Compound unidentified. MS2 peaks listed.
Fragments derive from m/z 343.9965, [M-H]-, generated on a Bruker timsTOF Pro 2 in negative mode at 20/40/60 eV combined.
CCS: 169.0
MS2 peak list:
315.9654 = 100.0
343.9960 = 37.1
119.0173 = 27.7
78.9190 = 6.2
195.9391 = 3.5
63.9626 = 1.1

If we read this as [M-H]-, the neutral should be 343.9965 + 1.0073 = 345.0038 Da.
The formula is C13H16BrNO3S (+1.0 ppm, RDBE 6).
Candidate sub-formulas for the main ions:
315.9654 C11H11BrNO3S-, loss of ethylene (C2H4)
195.9391 C7H3BrNO-, loss of C6H12O2S
119.0173 C4H7O2S-, loss of C9H8BrNO
78.9190 Br-, loss of C13H15NO3S; bromide
Q: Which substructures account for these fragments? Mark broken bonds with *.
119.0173 *S(=O)(=O)C1(C)CC1
Identified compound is N-(8-bromo-3,4-dihydro-2H-1-benzopyran-4-yl)-1-methylcyclopropane-1-sulfonamide; C13H16BrNO3S; CC1(S(=O)(=O)NC2CCOc3c(Br)cccc32)CC1
